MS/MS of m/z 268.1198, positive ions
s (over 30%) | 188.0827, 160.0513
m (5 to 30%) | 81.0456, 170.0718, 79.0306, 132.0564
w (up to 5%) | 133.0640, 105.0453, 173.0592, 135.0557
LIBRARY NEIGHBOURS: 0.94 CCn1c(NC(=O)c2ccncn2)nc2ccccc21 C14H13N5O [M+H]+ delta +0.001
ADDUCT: [M+H]+
FORMULA: C14H13N5O
FRAGMENTS: 188.0827 C10H10N3O+, 170.0718 C10H8N3+, 160.0513 C8H6N3O+, 81.0456 C4H5N2+, 79.0306 C4H3N2+
GROUPS: amide, benzene ring, imidazole
SMILES: CCn1c(NC(=O)c2cnccn2)nc2ccccc21
NAME: N-(1-ethyl-1H-1,3-benzodiazol-2-yl)pyrazine-2-carboxamide
INSTRUMENT: Bruker timsTOF Pro 2
COLLISION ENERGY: 40 eV
CCS: 158.0
